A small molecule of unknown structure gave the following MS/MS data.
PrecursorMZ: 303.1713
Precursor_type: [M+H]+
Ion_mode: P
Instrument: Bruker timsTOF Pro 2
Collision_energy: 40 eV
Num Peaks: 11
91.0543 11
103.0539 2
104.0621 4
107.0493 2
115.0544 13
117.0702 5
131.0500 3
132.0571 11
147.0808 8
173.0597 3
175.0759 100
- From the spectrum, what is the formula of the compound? C17H22N2O3
- So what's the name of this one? (3S,4S)-1-(3-cyclopropyl-4-methoxybenzoyl)-4-methylpyrrolidine-3-carboxamide
- Enter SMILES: COc1ccc(C(=O)N2CC(C)C(C(N)=O)C2)cc1C1CC1
